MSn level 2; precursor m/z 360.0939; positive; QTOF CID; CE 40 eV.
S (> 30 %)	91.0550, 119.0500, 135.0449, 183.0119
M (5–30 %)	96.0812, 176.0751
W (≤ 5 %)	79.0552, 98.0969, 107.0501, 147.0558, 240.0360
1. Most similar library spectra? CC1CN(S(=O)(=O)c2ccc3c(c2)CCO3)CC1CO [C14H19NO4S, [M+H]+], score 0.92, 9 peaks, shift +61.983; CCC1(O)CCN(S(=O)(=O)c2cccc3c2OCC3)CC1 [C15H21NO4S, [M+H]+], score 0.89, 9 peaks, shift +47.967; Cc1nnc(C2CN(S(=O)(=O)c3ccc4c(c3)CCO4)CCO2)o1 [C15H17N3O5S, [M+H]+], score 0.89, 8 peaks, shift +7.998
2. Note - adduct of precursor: [M+H]+
3. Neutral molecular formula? C15H21NO5S2
4. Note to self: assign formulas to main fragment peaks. 183.0119 C8H7O3S+; 176.0751 C7H14NO2S+; 119.0500 C8H7O+; 96.0812 C6H10N+; 91.0550 C7H7+
5. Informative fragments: 91.0550 = benzyl/tropylium
6. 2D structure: CS(=O)(=O)CC1CCCN(S(=O)(=O)c2cccc3c2OCC3)C1
